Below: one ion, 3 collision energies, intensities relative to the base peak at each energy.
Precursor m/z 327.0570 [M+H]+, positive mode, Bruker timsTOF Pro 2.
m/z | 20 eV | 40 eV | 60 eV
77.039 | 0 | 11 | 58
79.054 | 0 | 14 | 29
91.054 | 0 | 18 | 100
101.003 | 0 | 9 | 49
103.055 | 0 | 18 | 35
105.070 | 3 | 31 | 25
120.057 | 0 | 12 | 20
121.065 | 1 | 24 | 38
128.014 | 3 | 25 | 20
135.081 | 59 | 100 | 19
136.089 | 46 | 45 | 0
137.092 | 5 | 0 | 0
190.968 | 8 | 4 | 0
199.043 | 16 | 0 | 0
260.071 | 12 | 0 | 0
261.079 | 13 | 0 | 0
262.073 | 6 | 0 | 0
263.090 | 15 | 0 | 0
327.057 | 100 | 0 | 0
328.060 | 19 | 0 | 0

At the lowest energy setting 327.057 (C14H16ClN2O3S+) is the base peak; at the highest, 91.054 (C7H7+) is.
Fragments: 199.043 C9H11O3S+; 135.081 C9H11O+; 121.065 C8H9O+; 105.070 C8H9+; 103.055 C8H7+; 91.054 C7H7+; 77.039 C6H5+
Formula: C14H15ClN2O3S
Smiles: COc1cc(S(=O)(=O)Nc2ccc(Cl)cn2)c(C)cc1C
